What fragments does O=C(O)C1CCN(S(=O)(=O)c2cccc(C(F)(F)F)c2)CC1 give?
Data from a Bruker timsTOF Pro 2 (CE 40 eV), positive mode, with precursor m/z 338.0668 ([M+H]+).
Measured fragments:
strong (>30%): 145.026 208.989
medium (5-30%): 173.033 82.065 292.062 238.014 83.074
